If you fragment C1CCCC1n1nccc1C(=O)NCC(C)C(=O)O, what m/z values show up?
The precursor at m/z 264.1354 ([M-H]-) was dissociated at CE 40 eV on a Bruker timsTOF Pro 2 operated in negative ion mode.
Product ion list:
67.029:82[C3H3N2-] 85.029:19[C4H5O2-] 108.082:100 110.036:19[C4H4N3O-] 136.090:11[C7H10N3-] 178.097:20
